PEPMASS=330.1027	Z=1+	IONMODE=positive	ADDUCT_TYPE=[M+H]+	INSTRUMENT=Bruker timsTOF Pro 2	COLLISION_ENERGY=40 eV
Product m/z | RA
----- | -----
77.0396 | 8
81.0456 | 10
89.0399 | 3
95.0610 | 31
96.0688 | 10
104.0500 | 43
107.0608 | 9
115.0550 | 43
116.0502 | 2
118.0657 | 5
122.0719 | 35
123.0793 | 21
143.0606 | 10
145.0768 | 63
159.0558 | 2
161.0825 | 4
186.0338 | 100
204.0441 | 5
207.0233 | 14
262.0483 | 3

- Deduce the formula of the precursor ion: C15H16N5O2S+
- Peak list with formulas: 207.0233 C9H7N2O2S+; 145.0768 C9H9N2+; 143.0606 C9H7N2+; 122.0719 C6H8N3+; 95.0610 C5H7N2+
- What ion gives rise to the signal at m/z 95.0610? C5H7N2+
- Assign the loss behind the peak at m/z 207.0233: C6H9N3
- Identify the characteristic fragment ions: 77.0396 = phenyl
- What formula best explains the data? C15H15N5O2S
- Count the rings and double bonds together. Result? 11
- Which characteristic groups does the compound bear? aniline nitrogen, sulfonamide, benzene ring, pyrazole, pyrimidine
- Compound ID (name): N-(4,6-dimethylpyrimidin-2-yl)-1-phenyl-1H-pyrazole-4-sulfonamide
- Structure, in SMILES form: c1(S(=O)(=O)Nc2nc(C)cc(C)n2)cnn(-c2ccccc2)c1
